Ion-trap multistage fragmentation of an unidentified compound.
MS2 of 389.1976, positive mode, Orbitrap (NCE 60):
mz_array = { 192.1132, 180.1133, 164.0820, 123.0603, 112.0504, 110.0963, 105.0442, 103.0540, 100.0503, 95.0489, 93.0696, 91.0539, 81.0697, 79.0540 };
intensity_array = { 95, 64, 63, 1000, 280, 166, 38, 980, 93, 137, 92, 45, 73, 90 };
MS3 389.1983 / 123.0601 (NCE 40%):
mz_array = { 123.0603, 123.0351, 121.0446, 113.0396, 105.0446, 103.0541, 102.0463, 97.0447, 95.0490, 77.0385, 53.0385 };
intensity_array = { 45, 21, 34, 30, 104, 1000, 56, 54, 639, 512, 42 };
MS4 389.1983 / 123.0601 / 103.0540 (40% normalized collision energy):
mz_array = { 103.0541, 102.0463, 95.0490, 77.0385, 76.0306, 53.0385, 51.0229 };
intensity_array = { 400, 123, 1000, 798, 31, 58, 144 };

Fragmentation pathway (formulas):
C20H26FN4O3+, minus C12H18N4O3 gives C8H8F+, minus FH gives C8H7+
Question: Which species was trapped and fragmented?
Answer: [M+H]+
Question: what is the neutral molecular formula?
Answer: C20H25FN4O3
Question: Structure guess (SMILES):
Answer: Cn1c(C2C(C3CC3)CCN2C(=O)COCCc2cccc(F)c2)n[nH]c1=O
